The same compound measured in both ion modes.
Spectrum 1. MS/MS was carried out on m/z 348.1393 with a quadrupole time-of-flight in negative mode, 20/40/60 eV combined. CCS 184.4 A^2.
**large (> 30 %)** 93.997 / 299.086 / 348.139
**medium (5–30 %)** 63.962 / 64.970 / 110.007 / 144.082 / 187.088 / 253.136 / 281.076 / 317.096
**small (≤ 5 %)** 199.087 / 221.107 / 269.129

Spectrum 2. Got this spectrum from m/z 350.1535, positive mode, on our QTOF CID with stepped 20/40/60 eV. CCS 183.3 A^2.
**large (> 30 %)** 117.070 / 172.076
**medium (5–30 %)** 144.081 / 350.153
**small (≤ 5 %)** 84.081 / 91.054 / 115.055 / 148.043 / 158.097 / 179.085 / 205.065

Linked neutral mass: 349.1466 from 348.1393 as [M-H]-, 349.1462 from 350.1535 as [M+H]+
{"formula": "C17H23N3O3S", "fragments": "from the [M+H]+ precursor, 172.076 C11H10NO+, 148.043 C5H10NO2S+, 144.081 C10H10N+, 84.081 C5H10N+", "smiles": "CNS(=O)(=O)C1CCN(C(=O)c2cc3c(C)cc(C)cc3[nH]2)CC1", "name": "1-(4,6-dimethyl-1H-indole-2-carbonyl)-N-methylpiperidine-4-sulfonamide"}
